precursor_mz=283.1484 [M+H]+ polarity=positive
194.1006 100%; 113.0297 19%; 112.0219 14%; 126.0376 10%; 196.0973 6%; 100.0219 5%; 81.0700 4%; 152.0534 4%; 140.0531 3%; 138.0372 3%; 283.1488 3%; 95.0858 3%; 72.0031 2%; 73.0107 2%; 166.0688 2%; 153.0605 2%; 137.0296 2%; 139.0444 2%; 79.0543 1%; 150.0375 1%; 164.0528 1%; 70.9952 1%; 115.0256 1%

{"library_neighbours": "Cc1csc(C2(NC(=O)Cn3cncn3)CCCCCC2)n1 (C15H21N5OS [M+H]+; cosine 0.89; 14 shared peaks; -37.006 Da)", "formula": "C14H22N2O2S", "fragments": "194.1006 C11H16NS+, 126.0376 C6H8NS+, 113.0297 C5H7NS+, 112.0219 C5H6NS+, 100.0219 C4H6NS+", "groups": "amide, methoxy, thiazole", "smiles": "COCC(=O)NC1(c2nc(C)cs2)CCCCCC1", "instrument": "Bruker timsTOF Pro 2", "collision_energy": "20/40/60 eV combined", "ccs": "163.3"}
